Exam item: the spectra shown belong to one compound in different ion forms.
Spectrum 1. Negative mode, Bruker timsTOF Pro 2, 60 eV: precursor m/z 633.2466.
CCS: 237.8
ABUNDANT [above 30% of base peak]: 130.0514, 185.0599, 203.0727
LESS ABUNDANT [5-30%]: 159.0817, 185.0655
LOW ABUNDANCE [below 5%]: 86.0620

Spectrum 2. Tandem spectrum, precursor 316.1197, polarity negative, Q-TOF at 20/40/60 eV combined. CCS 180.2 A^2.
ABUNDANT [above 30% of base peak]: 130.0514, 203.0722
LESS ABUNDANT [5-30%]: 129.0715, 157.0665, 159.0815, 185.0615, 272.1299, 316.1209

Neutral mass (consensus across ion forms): 317.1269 from 633.2466 as [2M-H]-; 317.1270 from 316.1197 as [M-H]-
1. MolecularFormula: C17H19NO5
2. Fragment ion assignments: from the [2M-H]- precursor, 185.0599 C12H9O2-; 159.0817 C11H11O-; 130.0514 C5H8NO3-
3. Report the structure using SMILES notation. Cc1cc2occ(CC(=O)N3CCOCC3C(=O)O)c2cc1C
4. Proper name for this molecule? 4-[2-(5,6-dimethyl-1-benzofuran-3-yl)acetyl]morpholine-3-carboxylic acid
